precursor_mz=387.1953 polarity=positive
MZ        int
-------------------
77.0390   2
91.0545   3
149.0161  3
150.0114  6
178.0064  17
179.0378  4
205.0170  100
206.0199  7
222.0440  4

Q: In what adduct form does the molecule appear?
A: [M+H]+
Q: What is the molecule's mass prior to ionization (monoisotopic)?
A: 386.1873
Q: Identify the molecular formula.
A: C21H27ClN4O
Q: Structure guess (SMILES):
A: CC(C)(C)n1cc(C(=O)NC2CC3CCC(C2)N3)c(-c2ccccc2Cl)n1
Q: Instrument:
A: Bruker timsTOF Pro 2
Q: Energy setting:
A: 60 eV
Q: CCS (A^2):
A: 200.5
